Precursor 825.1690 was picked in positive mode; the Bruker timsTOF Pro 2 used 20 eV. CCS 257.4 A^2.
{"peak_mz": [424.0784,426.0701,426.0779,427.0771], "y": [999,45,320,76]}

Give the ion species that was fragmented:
[2M+Na]+
Molecular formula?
C18H16ClN5O4
